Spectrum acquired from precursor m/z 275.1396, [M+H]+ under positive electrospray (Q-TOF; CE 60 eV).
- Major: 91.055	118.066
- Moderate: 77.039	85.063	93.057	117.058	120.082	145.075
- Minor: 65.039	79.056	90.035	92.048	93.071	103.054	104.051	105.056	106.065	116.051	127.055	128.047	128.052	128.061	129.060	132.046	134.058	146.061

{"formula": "C15H18N2O3", "smiles": "c12ccccc1N(C(=O)C1OCCC1C)CCNC2=O"}
